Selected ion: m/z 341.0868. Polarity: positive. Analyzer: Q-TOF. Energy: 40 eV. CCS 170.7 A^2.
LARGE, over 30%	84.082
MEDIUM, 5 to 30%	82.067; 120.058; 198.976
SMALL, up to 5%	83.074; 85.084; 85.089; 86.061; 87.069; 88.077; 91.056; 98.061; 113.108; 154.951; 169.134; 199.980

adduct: [M+H]+
formula: C15H21BrN2O2
smiles: C1CNCCC1N(C)C(=O)C(C)Oc1ccccc1Br
